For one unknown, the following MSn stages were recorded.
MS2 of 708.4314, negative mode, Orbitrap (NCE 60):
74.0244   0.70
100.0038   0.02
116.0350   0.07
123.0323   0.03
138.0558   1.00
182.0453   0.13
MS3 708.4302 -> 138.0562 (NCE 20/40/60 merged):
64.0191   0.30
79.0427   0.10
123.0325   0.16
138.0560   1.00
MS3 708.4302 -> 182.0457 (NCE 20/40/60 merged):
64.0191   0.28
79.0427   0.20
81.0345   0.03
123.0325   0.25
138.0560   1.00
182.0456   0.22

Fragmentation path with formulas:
C38H62NO11- -(C31H54O9)-> C7H8NO2-
C38H62NO11- -(C30H54O7)-> C8H8NO4-
Question: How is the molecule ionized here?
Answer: [M-H]-
Question: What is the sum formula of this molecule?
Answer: C38H63NO11
Question: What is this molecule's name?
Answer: Fasciculic acid C
Question: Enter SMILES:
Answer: C(C(=O)OC1C(O)CC2(C)C3=C(CCC2C1(C)C)C1(C)CCC(C(CO)CCC(O)C(C)(C)O)C1(C)C(O)C3)C(C)(O)CC(=O)NCC(=O)O
